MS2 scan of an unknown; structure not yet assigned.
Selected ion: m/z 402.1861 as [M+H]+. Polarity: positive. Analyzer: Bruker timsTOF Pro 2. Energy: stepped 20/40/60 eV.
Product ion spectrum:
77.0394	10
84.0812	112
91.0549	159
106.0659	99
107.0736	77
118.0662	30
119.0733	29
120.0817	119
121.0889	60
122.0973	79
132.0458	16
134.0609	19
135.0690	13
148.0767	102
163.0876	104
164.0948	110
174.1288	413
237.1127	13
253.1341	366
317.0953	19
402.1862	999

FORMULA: C21H27N3O3S
SMILES: CN(C)c1cccc(C(=O)NCc2ccc(S(=O)(=O)N3CCCCC3)cc2)c1
NAME: 3-(dimethylamino)-N-{[4-(piperidine-1-sulfonyl)phenyl]methyl}benzamide
